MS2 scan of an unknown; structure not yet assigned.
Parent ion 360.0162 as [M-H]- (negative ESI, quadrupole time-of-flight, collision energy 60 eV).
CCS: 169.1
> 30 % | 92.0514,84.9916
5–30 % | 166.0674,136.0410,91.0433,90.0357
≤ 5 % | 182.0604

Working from [M-H]-: M = 360.0162 + 1.0073 = 361.0235 Da.
formula_candidates=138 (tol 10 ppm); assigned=C14H10F3NO5S; error=+0.8 ppm; rdbe=9
Assigned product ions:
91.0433 C6H5N-, loss of C8H4F3O5S
84.9916 CF3O-, loss of C13H9NO4S
Substructure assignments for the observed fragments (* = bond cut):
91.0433 *Nc1cccc(*)c1
84.9916 *OC(F)(F)F
Best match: 3-[2-(trifluoromethoxy)benzenesulfonamido]benzoic acid (C14H10F3NO5S), SMILES S(=O)(=O)(Nc1cccc(C(=O)O)c1)c1ccccc1OC(F)(F)F
